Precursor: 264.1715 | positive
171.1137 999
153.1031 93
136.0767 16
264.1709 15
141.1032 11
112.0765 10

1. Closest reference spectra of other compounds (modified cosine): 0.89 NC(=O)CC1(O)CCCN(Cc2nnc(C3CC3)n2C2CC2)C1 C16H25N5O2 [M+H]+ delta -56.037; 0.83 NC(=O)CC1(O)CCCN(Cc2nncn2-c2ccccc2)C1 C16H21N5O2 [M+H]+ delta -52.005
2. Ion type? [M+H]+
3. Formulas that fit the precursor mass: C7H21N9S (+0.6 ppm), C14H21N3O2 (+3.2 ppm), C9H22ClN7 (+6.5 ppm), C11H25N3O2S (-9.6 ppm); 8 CHNOPSFCl formulas within 10 ppm
4. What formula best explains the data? C14H21N3O2
5. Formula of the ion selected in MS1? C14H22N3O2+
6. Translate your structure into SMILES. NC(=O)CC1(O)CCCN(CCc2ccncc2)C1
7. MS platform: Bruker timsTOF Pro 2
8. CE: 20 eV
